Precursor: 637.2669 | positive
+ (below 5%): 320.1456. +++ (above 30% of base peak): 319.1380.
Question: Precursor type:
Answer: [2M+H]+
Question: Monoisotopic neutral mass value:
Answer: 318.1304
Question: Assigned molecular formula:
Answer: C13H17F3N4O2
Question: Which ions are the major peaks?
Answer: 319.1380 C13H18F3N4O2+
Question: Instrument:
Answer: Bruker timsTOF Pro 2
Question: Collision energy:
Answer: 20 eV
Question: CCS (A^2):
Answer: 232.5
